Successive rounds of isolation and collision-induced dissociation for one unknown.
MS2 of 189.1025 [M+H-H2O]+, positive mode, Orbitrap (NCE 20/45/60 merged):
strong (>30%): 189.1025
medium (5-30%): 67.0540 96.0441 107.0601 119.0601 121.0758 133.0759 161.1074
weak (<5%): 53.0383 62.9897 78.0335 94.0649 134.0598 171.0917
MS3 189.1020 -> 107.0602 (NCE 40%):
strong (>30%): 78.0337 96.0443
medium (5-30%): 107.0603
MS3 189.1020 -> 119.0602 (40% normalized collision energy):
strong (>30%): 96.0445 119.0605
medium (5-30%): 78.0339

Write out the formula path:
C11H13N2O+ -(C5H6O)-> C6H7N2+
C11H13N2O+ -(C4H6O)-> C7H7N2+
{"formula": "C11H14N2O2", "smiles": "O=C(O)C1CCCN(c2ccccn2)C1"}
